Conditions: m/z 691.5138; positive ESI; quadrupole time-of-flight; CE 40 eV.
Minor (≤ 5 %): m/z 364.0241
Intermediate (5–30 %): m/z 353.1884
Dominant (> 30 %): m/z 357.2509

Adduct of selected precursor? [2M+Na]+. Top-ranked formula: C20H34N2O2. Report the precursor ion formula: C40H68N4NaO4+.
